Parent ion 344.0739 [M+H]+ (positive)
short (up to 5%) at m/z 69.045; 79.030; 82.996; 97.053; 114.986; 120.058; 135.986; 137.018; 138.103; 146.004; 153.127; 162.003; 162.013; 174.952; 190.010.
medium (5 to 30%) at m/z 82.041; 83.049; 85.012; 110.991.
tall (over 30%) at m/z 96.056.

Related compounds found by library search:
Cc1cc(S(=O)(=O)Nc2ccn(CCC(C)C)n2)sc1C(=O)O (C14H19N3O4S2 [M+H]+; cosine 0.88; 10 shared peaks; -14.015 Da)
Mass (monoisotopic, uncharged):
343.0660
Formula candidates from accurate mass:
C11H17ClF2N3O3P (+0.6 ppm), C13H17N3O4S2 (+1.7 ppm), C18H11F2NO4 (+2.9 ppm), C15H18ClNO4S (+6.2 ppm), C10H16Cl2F5N3 (+7.2 ppm); 96 CHNOPSFCl formulas within 10 ppm
Molecular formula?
C13H17N3O4S2
Give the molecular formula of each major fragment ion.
174.952 C5H3O3S2+; 110.991 C5H3OS+; 96.056 C4H6N3+; 85.012 C4H5S+; 82.041 C3H4N3+; 79.030 C4H3N2+
Which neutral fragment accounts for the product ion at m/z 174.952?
C8H15N3O
Report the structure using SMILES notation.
CC(C)CCn1ccc(NS(=O)(=O)c2cc(C(=O)O)cs2)n1
Instrument:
Bruker timsTOF Pro 2
Collision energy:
60 eV
Collision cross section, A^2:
178.2
